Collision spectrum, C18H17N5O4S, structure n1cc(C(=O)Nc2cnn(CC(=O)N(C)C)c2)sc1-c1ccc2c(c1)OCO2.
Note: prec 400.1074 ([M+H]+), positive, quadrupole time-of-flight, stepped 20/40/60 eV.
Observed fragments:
{"mz_values": [147.032, 204.012, 206.024, 232.007, 299.036, 327.055, 400.108],
 "intensity_values": [13, 59, 19, 38, 15, 10, 100],
 "assignment": ["", "C10H6NO2S+", "", "C11H6NO3S+", "", "C15H11N4O3S+", "C18H18N5O4S+"]}
CCS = 192.6
